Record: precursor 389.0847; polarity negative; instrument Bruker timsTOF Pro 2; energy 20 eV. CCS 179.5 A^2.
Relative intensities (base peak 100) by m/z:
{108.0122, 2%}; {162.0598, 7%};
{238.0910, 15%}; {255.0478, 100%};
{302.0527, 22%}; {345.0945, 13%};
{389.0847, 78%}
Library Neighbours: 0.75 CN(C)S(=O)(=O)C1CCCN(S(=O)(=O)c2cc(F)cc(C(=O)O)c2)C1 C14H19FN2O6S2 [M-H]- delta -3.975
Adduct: [M-H]-
Formula: C15H22N2O6S2
Fragments: 345.0945 C14H21N2O4S2-; 302.0527 C12H16NO4S2-; 255.0478 C7H15N2O4S2-; 238.0910 C12H16NO2S-; 162.0598 C6H12NO2S-
Neutral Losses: CO2 (carbon dioxide) to 345.0945
Smiles: Cc1c(C(=O)O)cccc1S(=O)(=O)N1CCCC(S(=O)(=O)N(C)C)C1
Name: 3-{[3-(dimethylsulfamoyl)piperidin-1-yl]sulfonyl}-2-methylbenzoic acid
